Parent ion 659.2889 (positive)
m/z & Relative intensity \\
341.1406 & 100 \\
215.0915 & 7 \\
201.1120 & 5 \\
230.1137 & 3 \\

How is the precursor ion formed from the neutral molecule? [2M+Na]+. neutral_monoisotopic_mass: 318.1492. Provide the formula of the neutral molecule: C16H19FN4O2. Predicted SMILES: CCC(Oc1ccccc1F)C(=O)Nc1nnc2n1CCCC2. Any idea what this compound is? 2-(2-fluorophenoxy)-N-{5H,6H,7H,8H-[1,2,4]triazolo[4,3-a]pyridin-3-yl}butanamide. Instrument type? Bruker timsTOF Pro 2. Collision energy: 20/40/60 eV combined. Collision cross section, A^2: 263.7.
